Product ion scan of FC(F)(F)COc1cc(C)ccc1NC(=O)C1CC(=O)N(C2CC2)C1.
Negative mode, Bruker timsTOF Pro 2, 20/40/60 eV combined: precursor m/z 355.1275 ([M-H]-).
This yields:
Mz 116.051 Int 9
Mz 144.046 Int 100 "C9H6NO-"
Mz 148.041 Int 17 "C8H6NO2-"
Mz 150.056 Int 6 "C8H8NO2-"
Mz 164.052 Int 50 "C9H7FNO-"
Mz 295.109 Int 16 "C17H15N2O3-"
Mz 315.116 Int 7 "C17H16FN2O3-"
Mz 335.122 Int 10 "C17H17F2N2O3-"
Mz 355.128 Int 43 "C17H18F3N2O3-"
Ion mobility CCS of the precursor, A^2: 184.1
